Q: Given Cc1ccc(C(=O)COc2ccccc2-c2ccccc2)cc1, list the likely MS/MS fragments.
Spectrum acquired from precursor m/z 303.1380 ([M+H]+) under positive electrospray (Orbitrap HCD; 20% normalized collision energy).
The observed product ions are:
133.064 100.0 C9H9O+
285.127 94.5 C21H17O+
105.069 72.6 C8H9+
183.080 20.9 C13H11O+
257.132 14.4 C20H17+
119.048 9.5 C8H7O+
171.080 8.6 C12H11O+
169.064 6.1 C12H9O+
211.076 6.0 C14H11O2+
197.059 5.6
181.065 4.5 C13H9O+
267.117 4.1
165.069 4.0 C13H9+
